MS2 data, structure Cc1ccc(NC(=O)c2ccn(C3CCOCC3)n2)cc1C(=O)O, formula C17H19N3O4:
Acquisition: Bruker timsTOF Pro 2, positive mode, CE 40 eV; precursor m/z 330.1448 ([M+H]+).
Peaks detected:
"Peak m/z","Height"
"95.024","100"
"134.060","64"
"106.065","27"
"228.079","21"
"200.081","9"
"85.065","4"
"182.074","3"
Ion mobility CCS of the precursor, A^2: 178.7
